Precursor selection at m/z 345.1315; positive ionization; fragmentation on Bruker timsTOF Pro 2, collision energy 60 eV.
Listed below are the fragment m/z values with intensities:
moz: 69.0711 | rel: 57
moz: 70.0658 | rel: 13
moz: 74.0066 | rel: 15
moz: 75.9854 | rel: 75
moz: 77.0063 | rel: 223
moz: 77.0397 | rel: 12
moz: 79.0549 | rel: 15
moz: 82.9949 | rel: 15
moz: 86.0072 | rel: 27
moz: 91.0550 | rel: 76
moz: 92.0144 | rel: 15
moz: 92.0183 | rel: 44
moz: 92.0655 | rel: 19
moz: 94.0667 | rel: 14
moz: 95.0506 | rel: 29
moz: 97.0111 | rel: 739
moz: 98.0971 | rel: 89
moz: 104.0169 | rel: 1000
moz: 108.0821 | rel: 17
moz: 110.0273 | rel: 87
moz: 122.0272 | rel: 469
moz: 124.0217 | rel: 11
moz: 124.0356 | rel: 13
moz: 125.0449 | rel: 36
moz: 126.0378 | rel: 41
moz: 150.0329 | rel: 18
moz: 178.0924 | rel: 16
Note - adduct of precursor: [M+H]+
Proposed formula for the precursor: C15H25N2O3S2+
Molecular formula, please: C15H24N2O3S2
What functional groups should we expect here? urea, thiophene
Output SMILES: CC(Cc1cccs1)NC(=O)N1CCC(C)(C)S(=O)(=O)CC1
Chemical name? 7,7-dimethyl-1,1-dioxo-N-[1-(thiophen-2-yl)propan-2-yl]-1lambda6,4-thiazepane-4-carboxamide
